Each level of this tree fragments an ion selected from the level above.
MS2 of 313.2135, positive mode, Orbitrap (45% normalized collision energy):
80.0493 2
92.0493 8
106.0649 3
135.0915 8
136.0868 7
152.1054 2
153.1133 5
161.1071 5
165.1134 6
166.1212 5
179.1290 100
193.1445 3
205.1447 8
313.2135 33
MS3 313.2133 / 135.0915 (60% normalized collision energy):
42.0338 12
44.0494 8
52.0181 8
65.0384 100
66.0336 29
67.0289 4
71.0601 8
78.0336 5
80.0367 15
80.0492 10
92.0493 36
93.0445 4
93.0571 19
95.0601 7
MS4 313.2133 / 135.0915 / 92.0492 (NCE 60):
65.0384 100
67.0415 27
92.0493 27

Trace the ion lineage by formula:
C17H25N6+, minus C9H14N4 gives C8H11N2+, minus C2H5N gives C6H6N+
ADDUCT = [M+H]+
FORMULA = C17H24N6
SMILES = c1cc(CN2CCN(c3cc(C)nc(N(C)C)n3)CC2)ccn1
